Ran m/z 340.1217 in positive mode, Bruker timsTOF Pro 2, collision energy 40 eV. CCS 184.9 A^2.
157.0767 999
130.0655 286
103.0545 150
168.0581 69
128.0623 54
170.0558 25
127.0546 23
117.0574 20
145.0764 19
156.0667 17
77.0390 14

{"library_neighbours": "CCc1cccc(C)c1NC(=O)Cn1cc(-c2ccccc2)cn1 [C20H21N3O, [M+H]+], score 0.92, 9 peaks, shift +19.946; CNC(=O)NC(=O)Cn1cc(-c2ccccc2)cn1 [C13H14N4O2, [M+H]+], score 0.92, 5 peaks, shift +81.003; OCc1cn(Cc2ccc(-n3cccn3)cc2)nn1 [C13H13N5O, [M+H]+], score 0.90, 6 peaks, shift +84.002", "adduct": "[M+H]+", "candidate_formulas": "C15H19FN3O3P (-1.1 ppm), C19H18ClN3O (+1.7 ppm), C14H24ClFNO3P (-6.5 ppm); 64 CHNOPSFCl formulas within 10 ppm", "formula": "C19H18ClN3O", "smiles": "Cc1cc(C)c(NC(=O)Cn2cc(-c3ccccc3)cn2)c(Cl)c1", "name": "N-(2-chloro-4,6-dimethylphenyl)-2-(4-phenyl-1H-pyrazol-1-yl)acetamide"}
